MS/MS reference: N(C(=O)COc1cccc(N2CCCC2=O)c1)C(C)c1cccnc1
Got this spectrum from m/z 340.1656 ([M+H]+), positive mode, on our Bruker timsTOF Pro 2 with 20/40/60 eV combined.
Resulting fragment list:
+++, 30-100%: 106.0655,340.1663
++, 5-30%: 77.0393,78.0345,122.0604,178.0868,190.0868,235.1083
+, 0-5%: 79.0550,93.0578,121.0764,162.0920,218.0818
CCS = 175.4
